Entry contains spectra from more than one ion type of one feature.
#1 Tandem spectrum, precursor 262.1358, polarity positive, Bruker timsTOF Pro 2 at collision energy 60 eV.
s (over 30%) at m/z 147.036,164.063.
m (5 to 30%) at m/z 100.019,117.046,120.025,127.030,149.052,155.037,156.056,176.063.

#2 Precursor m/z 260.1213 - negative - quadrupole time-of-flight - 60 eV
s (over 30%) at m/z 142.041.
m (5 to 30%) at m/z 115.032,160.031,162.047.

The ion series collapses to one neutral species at 261.1285 from 262.1358 as [M+H]+; 261.1286 from 260.1213 as [M-H]-.
Best-fit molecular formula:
C14H16FN3O
What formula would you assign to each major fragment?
from the [M-H]- precursor, 162.047 C8H5FN3-; 160.031 C8H3FN3-; 142.041 C8H4N3-
SMILES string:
Fc1cccc2c(NCC3CCOCC3)ncnc12
